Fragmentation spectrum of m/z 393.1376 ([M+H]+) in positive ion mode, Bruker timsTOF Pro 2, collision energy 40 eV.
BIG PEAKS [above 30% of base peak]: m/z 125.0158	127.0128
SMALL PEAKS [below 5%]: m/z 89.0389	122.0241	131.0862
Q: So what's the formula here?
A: C23H21ClN2O2
Q: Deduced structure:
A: O=C(NCC1(c2ccccc2)CC1)c1ccc(=O)n(Cc2ccccc2Cl)c1
